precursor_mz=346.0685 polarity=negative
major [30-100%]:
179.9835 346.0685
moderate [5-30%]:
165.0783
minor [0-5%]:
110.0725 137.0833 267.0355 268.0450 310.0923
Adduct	[M-H]-
Candidate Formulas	C13H13ClF3N5O (-0.9 ppm), C14H16F3N3S2 (+5.8 ppm), C9H11F2N9O2S (+9.6 ppm); 98 CHNOPSFCl formulas within 10 ppm
Formula	C13H13ClF3N5O
Smiles	CC(C)n1ncnc1CNC(=O)c1ncc(C(F)(F)F)cc1Cl
Name	3-chloro-N-{[1-(propan-2-yl)-1H-1,2,4-triazol-5-yl]methyl}-5-(trifluoromethyl)pyridine-2-carboxamide
Instrument	Bruker timsTOF Pro 2
Collision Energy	20 eV
Ccs	173.5
